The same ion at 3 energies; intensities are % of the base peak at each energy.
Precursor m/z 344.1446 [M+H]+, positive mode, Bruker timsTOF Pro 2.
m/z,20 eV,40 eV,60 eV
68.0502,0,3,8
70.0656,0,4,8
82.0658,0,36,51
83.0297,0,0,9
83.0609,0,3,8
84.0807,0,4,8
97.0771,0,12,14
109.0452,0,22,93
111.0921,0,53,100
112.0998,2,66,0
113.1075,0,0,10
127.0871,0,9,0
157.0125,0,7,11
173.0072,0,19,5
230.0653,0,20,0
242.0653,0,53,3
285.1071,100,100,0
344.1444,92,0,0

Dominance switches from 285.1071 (C13H18FN2O2S+) to 111.0921 (C6H11N2+) across the collision energy range.
Annotate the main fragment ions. 285.1071 C13H18FN2O2S+, 242.0653 C11H13FNO2S+, 230.0653 C10H13FNO2S+, 173.0072 C7H6FO2S+, 157.0125 C7H6FOS+, 113.1075 C6H13N2+, 112.0998 C6H12N2+, 111.0921 C6H11N2+
Anyone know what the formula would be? C15H22FN3O3S
Identify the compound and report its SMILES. CNC(=O)CN1CCCN(S(=O)(=O)c2cc(C)cc(F)c2)CC1
